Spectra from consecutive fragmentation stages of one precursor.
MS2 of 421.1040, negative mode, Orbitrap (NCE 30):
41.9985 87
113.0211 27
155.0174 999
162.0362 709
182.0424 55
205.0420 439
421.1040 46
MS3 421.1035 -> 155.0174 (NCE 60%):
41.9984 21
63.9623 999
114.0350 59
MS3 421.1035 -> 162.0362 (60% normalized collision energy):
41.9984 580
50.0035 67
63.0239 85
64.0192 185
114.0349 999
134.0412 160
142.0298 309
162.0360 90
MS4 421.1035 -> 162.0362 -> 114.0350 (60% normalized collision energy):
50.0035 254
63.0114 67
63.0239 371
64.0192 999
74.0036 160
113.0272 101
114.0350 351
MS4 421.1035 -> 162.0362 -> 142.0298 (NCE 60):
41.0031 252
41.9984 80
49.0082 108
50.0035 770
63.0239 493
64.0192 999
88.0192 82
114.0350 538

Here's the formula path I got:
C20H19F2N2O4S- -(C13H12F2N2O2)-> C7H7O2S-
C20H19F2N2O4S- -(C11H14FNO3S)-> C9H5FNO- -(CHFO)-> C8H4N-
C20H19F2N2O4S- -(C11H14FNO3S)-> C9H5FNO- -(FH)-> C9H4NO-
Ion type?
[M-H]-
Proposed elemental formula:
C20H20F2N2O4S
Write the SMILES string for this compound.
Cc1ccc(S(=O)(=O)CCCN2C(=O)NC(C)(c3ccc(F)cc3F)C2=O)cc1
Annotated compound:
5-(2,4-difluorophenyl)-5-methyl-3-[3-(4-methylbenzenesulfonyl)propyl]imidazolidine-2,4-dione
